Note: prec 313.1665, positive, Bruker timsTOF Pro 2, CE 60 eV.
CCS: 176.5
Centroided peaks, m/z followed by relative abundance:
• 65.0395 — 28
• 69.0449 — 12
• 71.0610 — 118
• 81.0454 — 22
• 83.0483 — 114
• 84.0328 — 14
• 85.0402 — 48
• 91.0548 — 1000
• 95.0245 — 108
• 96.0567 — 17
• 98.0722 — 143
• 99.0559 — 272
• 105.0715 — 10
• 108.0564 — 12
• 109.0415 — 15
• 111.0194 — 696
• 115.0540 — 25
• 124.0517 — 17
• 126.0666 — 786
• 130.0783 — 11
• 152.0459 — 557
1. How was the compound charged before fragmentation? [M+H]+
2. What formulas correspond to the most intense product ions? 152.0459 C6H6N3O2+, 126.0666 C5H8N3O+, 98.0722 C4H8N3+, 91.0548 C7H7+, 83.0483 C5H7O+
3. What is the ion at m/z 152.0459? C6H6N3O2+
4. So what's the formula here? C17H20N4O2
5. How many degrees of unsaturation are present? 10
6. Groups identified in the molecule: methoxy, urea, benzene ring, pyrimidine
7. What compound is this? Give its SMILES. COc1ncncc1NC(=O)NC(Cc1ccccc1)C1CC1
